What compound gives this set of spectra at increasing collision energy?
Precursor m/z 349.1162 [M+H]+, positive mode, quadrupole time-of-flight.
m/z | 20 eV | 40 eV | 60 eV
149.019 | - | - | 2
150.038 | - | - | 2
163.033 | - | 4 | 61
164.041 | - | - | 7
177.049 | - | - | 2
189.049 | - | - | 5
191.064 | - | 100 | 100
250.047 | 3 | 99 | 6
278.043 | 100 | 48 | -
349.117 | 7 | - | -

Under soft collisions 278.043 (C12H12N3OS2+) leads; under hard collisions 191.064 (C10H11N2S+) leads.
{"fragments": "278.043 C12H12N3OS2+, 250.047 C11H12N3S2+, 191.064 C10H11N2S+", "formula": "C16H20N4OS2", "smiles": "O=C(CSc1nc(N)c2c3c(sc2n1)CCCC3)NCC1CC1"}
